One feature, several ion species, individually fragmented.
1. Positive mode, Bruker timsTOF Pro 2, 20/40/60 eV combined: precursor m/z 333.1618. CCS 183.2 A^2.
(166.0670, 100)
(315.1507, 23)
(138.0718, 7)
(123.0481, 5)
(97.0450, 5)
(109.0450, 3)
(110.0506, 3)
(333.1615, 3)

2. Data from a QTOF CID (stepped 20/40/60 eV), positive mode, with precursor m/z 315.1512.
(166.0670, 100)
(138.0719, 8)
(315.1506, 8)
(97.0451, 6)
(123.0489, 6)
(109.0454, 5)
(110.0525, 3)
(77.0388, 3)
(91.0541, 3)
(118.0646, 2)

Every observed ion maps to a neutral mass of 332.1545 from 333.1618 as [M+H]+; 332.1545 from 315.1512 as [M+H-H2O]+.
- Predicted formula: C18H21FN2O3
- Formula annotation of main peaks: from the [M+H-H2O]+ precursor, 166.0670 C9H9FNO+; 138.0719 C8H9FN+; 123.0489 C7H6FN+; 109.0454 C7H6F+; 97.0451 C6H6F+
- Connectivity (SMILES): CCOc1ccc(NC(=O)c2ccc(N(C)C)cc2F)cc1CO
